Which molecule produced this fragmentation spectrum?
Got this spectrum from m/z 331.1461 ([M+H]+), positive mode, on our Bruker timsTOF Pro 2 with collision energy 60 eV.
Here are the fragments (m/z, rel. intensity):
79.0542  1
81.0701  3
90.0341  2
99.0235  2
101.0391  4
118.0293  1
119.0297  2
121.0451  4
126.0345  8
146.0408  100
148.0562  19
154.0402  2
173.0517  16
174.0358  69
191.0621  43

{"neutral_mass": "330.1380", "precursor_ion": "C18H20FN2O3+", "fragments": "191.0621 C10H8FN2O+, 174.0358 C10H5FNO+, 173.0517 C10H6FN2+, 148.0562 C9H7FN+, 146.0408 C9H5FN+", "formula": "C18H19FN2O3", "rdbe": "10", "groups": "carboxylic acid, amide, benzene ring, pyridine, aryl fluoride", "smiles": "O=C(O)CC1(NC(=O)c2ccc(F)c3ccncc23)CCCCC1"}
